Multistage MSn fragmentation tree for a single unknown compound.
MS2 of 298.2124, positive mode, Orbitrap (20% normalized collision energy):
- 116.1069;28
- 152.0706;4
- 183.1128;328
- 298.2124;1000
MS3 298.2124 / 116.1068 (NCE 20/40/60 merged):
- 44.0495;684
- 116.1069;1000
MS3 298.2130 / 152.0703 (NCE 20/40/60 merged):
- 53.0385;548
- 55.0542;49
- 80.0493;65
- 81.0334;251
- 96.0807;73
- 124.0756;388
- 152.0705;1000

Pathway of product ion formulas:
C15H28N3O3+, minus C9H14N2O2 gives C6H14NO+
C15H28N3O3+, minus C7H18N2O gives C8H10NO2+
{"adduct": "[M+H]+", "formula": "C15H27N3O3", "smiles": "N(CCN1CCOCC1(C)C)C(=O)C1CCN(C)C(=O)C1"}
